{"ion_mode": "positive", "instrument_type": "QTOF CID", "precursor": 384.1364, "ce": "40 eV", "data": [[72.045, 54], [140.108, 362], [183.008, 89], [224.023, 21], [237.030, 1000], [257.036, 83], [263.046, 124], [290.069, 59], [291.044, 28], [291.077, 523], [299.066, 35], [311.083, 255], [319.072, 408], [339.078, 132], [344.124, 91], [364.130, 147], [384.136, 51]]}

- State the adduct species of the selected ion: [M+H]+
- Enter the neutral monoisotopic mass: 383.1279
- State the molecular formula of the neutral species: C18H20F3N3OS
- Compound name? N,N-dimethyl-1-{4-[2-(trifluoromethyl)phenyl]-1,3-thiazol-2-yl}piperidine-4-carboxamide
- Propose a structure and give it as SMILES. CN(C)C(=O)C1CCN(c2nc(-c3ccccc3C(F)(F)F)cs2)CC1
